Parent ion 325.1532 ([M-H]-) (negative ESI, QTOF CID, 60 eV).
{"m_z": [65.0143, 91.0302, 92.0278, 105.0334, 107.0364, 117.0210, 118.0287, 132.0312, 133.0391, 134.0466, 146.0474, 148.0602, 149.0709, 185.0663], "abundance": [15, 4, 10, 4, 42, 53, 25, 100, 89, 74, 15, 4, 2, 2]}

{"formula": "C15H18N8O", "smiles": "CN1C(=O)CC(CNc2ncnc3[nH]ncc23)C1c1cnn(C)c1"}
